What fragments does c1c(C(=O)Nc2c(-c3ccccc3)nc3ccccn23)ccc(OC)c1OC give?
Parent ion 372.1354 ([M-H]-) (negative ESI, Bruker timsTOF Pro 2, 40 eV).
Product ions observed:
207.080;100
122.038;66
342.089;49
150.032;26
356.105;21
107.014;15
193.077;14
328.112;8
298.100;8
372.136;3
314.093;3
234.066;2
